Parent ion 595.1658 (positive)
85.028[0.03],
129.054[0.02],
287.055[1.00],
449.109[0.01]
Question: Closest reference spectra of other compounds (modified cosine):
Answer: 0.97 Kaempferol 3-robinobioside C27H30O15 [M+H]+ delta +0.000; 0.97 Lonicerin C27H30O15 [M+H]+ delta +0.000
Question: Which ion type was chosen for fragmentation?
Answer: [M+H]+
Question: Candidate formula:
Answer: C27H30O15
Question: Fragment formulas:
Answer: 287.055 C15H11O6+
Question: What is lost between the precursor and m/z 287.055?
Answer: C12H20O9
Question: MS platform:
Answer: Orbitrap ID-X
Question: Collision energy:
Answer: NCE 20
